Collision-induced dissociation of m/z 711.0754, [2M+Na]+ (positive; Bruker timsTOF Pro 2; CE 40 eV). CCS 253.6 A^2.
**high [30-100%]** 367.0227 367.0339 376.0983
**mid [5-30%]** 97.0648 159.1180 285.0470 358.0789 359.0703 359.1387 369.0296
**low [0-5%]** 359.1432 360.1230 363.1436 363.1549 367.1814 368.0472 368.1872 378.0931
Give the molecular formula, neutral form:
C14H11F3N2O3S
Formula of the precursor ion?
C28H22F6N4NaO6S2+
Detected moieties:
amide; sulfone; benzene ring; pyridine; trifluoromethyl
What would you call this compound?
N-(6-methanesulfonylpyridin-3-yl)-4-(trifluoromethyl)benzamide
Proposed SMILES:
CS(=O)(=O)c1ccc(NC(=O)c2ccc(C(F)(F)F)cc2)cn1
